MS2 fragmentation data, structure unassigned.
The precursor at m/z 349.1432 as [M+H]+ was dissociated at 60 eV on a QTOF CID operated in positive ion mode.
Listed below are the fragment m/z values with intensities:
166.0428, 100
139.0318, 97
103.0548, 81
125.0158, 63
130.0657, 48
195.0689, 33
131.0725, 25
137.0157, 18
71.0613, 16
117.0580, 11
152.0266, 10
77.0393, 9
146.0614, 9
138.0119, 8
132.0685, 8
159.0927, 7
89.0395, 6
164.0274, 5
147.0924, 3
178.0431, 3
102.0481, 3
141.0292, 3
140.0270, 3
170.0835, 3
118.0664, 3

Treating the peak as [M+H]+ leaves a neutral of 349.1432 - 1.0073 = 348.1359 Da.
Mass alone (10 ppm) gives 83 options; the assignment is C17H21ClN4O2, error +1.8 ppm, RDBE 9.
Subformula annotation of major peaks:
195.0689 C10H12ClN2+, loss of C7H10N2O2
166.0428 C9H9ClN+, loss of C8H13N3O2
152.0266 C8H7ClN+, loss of C9H15N3O2
137.0157 C8H6Cl+, loss of C9H16N4O2
131.0725 C9H9N+, loss of C8H13ClN3O2
130.0657 C9H8N+, loss of C8H14ClN3O2
125.0158 C7H6Cl+, loss of C10H16N4O2; chlorobenzyl
117.0580 C8H7N+, loss of C9H15ClN3O2
71.0613 C3H7N2+, loss of C14H15ClN2O2
Which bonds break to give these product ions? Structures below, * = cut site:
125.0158 *C(*)c1ccccc1Cl
The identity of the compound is c1(CCCC)noc(CN2CCNC(=O)C2c2ccccc2Cl)n1, formula C17H21ClN4O2.
Caveat: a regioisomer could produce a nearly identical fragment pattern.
